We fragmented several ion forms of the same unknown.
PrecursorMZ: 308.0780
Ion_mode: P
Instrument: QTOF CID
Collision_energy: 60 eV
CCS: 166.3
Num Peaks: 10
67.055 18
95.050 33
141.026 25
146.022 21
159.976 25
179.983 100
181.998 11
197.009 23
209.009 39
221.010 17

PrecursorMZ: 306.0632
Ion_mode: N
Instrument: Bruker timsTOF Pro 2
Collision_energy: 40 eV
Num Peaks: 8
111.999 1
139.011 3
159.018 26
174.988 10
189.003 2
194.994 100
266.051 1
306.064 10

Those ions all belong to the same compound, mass 307.0707 from 308.0780 as [M+H]+; 307.0705 from 306.0632 as [M-H]-.
Determine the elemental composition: C12H13ClF3N3O
Main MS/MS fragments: from the [M-H]- precursor, 194.994 C6H3ClF3N2-; 174.988 C6H2ClF2N2-; 159.018 C6H2F3N2-
Structure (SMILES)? O=C1CCCC(CNc2ncc(C(F)(F)F)cc2Cl)N1
